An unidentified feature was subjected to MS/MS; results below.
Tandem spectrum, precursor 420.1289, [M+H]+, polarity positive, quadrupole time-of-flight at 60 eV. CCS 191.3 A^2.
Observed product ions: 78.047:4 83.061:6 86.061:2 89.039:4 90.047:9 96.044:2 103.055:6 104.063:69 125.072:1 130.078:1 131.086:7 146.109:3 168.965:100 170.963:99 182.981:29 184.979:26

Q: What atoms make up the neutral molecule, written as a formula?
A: C20H26BrN3O2
Q: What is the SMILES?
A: CC(C)C(C)(NC(=O)CCCc1nc(C2CC2)no1)c1ccc(Br)cc1
